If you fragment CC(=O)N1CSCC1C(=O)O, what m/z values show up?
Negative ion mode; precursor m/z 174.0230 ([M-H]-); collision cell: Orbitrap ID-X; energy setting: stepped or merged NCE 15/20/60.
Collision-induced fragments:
<peaks>
<peak mz="41.0029" intensity="7" label="C2HO-"/>
<peak mz="57.0341" intensity="18" label="C3H5O-"/>
<peak mz="84.0451" intensity="100" label="C4H6NO-"/>
<peak mz="130.0330" intensity="3" label="C5H8NOS-"/>
<peak mz="132.0122" intensity="2" label="C4H6NO2S-"/>
<peak mz="174.0229" intensity="8" label="C6H8NO3S-"/>
</peaks>
